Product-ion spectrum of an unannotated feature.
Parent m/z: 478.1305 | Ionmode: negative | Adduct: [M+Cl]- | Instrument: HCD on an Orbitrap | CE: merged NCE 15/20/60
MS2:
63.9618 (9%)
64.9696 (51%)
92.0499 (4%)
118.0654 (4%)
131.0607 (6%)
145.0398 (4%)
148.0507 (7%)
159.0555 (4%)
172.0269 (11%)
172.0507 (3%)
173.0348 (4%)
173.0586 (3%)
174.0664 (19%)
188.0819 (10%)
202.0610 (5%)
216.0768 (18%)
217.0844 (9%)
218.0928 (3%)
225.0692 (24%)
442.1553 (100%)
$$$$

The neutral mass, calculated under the [M+Cl]- assumption, is 478.1305 - 34.9694 = 443.1611 Da.
With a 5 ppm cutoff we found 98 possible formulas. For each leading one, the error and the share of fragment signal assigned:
C20H28F2N3O2PS +0.7 ppm, 66%
C15H26N9O3PS -1.3 ppm, 66%
C16H26ClN9O2S -1.7 ppm, 66%
C19H24F3N5O2S +1.8 ppm, 66%
C21H25N5O4S -3.7 ppm, 100%
Fragment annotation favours C21H25N5O4S, with a -3.7 ppm error and RDBE of 12.
Sub-formulas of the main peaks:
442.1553 C21H24N5O4S-, loss of hydrogen chloride (ClH)
131.0607 C8H7N2-, loss of C13H18ClN3O4S
118.0654 C8H8N-, loss of C13H17ClN4O4S
92.0499 C6H6N-, loss of C15H19ClN4O4S
64.9696 HO2S-, loss of C21H24ClN5O2
63.9618 O2S-, loss of C21H25ClN5O2
These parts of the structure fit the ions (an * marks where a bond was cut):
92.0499 *N(*)c1ccccc1
Identified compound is N,N-DIMETHYL-5-{5-METHYL-4-[(4-PHENYLPIPERAZIN-1-YL)SULFONYL]FURAN-2-YL}-1H-PYRAZOLE-4-CARBOXAMIDE; C21H25N5O4S; C1CN(c2ccccc2)CCN1S(=O)(=O)c1cc(-c2[nH]ncc2C(=O)N(C)C)oc1C
